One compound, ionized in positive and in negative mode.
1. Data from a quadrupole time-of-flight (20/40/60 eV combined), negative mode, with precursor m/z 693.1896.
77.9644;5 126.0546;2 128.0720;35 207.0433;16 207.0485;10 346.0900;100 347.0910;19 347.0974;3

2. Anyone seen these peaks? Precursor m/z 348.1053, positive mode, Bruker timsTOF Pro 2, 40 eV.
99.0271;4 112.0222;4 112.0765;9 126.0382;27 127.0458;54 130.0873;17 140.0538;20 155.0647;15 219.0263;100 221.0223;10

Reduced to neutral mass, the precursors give 347.0984 from 693.1896 as [2M-H]-; 347.0980 from 348.1053 as [M+H]+.
Formula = C13H21N3O4S2
Fragments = from the [2M-H]- precursor, 346.0900 C13H20N3O4S2-, 128.0720 C6H10NO2-, 77.9644 NO2S-
Name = 1-{[2-(5-ethyl-1,3-thiazol-2-yl)ethyl]sulfamoyl}piperidine-4-carboxylic acid
Smiles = CCc1cnc(CCNS(=O)(=O)N2CCC(C(=O)O)CC2)s1
